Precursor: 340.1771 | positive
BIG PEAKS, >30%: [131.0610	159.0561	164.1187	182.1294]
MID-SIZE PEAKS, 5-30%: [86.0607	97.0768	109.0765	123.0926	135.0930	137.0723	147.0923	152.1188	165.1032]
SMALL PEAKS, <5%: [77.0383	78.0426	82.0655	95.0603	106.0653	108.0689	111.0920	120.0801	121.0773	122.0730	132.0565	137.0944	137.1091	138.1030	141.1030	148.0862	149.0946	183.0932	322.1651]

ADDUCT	[M+H]+
NEUTRAL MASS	339.1695
FORMULA	C18H21N5O2
PRECURSOR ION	C18H22N5O2+
SMILES	Cc1nn(C)cc1C1OCCC1NC(=O)Cc1ccc2cn[nH]c2c1
INSTRUMENT	Bruker timsTOF Pro 2
COLLISION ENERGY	40 eV
CCS	172.6
